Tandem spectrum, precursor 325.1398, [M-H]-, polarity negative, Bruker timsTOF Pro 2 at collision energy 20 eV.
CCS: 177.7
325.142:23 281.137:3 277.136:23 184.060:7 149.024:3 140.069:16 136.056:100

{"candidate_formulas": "C16H23FN2O2S (+2.0 ppm), C15H25ClF2O3 (+3.2 ppm), C16H18N6O2 (-6.3 ppm), C18H21F3O2 (-7.0 ppm); 43 CHNOPSFCl formulas within 10 ppm", "formula": "C16H23FN2O2S", "precursor_ion": "C16H22FN2O2S-", "neutral_losses": "CH4S (methanethiol) to 277.136", "smiles": "CSCc1cc(F)ccc1CNC(=O)NCC1CCC(O)C1"}
